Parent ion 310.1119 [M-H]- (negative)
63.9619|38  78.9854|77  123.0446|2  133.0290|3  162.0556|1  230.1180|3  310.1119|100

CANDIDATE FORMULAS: C15H21NO4S (+0.2 ppm), C10H19ClF5N3 (+1.3 ppm), C14H19FN3O2P (-2.3 ppm), C9H22N5O3PS (+3.5 ppm); 18 CHNOPSFCl formulas within 5 ppm
FORMULA: C15H21NO4S
FRAGMENTS: 133.0290 C8H5O2-; 78.9854 CH3O2S-; 63.9619 O2S-
RDBE: 6
SMILES: CS(=O)(=O)C1CCCN(C(=O)Cc2ccc(O)cc2)CC1
INSTRUMENT: Orbitrap ID-X
COLLISION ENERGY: NCE 20/45/60 merged
